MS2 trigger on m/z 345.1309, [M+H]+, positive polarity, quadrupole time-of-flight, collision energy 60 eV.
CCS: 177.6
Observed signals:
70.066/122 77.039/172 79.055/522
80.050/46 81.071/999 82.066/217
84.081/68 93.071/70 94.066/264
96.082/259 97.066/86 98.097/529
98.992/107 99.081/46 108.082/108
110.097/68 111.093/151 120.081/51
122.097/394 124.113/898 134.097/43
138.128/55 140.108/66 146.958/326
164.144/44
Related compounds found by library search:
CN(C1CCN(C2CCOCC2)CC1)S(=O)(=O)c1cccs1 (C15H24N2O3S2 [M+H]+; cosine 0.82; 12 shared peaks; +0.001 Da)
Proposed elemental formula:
C15H24N2O3S2
SMILES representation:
CC1CCC(CN2CCC(NS(=O)(=O)c3cccs3)CC2)O1
